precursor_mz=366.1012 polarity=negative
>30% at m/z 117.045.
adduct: [M-H]-
candidate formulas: C20H18ClN3O2 (-0.8 ppm), C15H19Cl2N7 (+1.6 ppm), C10H24ClFN3O6P (+2.6 ppm), C15H24Cl2FN3S (+8.9 ppm); 104 CHNOPSFCl formulas within 10 ppm
formula: C20H18ClN3O2
fragments: 117.045 C7H5N2-
smiles: N#Cc1ccc(NC(=O)C2CCN(C(=O)c3ccc(Cl)cc3)CC2)cc1
name: 1-(4-chlorobenzoyl)-N-(4-cyanophenyl)piperidine-4-carboxamide
instrument: Bruker timsTOF Pro 2
collision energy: 60 eV
ccs: 205.3
